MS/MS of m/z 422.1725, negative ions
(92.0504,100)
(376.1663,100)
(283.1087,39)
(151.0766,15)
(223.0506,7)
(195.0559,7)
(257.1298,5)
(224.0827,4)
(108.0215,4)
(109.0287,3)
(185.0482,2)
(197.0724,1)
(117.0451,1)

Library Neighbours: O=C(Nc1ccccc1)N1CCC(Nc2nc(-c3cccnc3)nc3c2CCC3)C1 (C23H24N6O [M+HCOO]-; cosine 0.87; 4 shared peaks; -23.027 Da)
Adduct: [M+HCOO]-
Candidate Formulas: C14H25ClFN7O2 (+0.2 ppm), C15H23N9OS (-0.9 ppm), C22H23N3O3 (+0.9 ppm), C12H21F6N7 (-5.2 ppm), C11H29ClFN7O2S (-8.8 ppm); 74 CHNOPSFCl formulas within 10 ppm
Formula: C22H23N3O3
Smiles: CCCOc1ccccc1Oc1ncccc1CNC(=O)Nc1ccccc1
Instrument: Bruker timsTOF Pro 2
Collision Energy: stepped 20/40/60 eV
Ccs: 205.9
